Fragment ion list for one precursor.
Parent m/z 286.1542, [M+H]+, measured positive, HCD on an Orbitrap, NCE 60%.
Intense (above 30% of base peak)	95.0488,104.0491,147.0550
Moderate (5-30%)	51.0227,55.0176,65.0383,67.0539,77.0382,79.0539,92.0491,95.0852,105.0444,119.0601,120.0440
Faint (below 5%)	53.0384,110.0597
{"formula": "C16H19N3O2", "smiles": "Nc1noc2cc(CNC(=O)C3CC34CCCC4)ccc12", "name": "N-[(3-amino-1,2-benzoxazol-6-yl)methyl]spiro[2.4]heptane-1-carboxamide"}
